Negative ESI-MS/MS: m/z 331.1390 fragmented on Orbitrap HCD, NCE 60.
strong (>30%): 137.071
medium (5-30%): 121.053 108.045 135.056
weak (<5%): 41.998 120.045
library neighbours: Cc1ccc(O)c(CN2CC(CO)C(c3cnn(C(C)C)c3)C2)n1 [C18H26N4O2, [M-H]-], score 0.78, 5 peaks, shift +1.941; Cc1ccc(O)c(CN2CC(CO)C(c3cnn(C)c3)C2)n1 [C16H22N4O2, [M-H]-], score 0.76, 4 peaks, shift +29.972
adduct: [M-H]-
neutral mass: 332.1460
candidate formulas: C14H19F3N4O2 (+0.8 ppm), C12H16N10O2 (+1.5 ppm), C12H24F3N2O3P (-4.2 ppm); 25 CHNOPSFCl formulas within 5 ppm
formula: C14H19F3N4O2
precursor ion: C14H18F3N4O2-
fragments: 137.071 C7H9N2O-; 135.056 C7H7N2O-; 108.045 C6H6NO-
rdbe: 6
groups: tertiary amine, urea, pyridine, pyrrolidine, trifluoromethyl
smiles: Cc1c[nH]c(=O)c(CNC(=O)NC2CCN(CC(F)(F)F)C2)c1
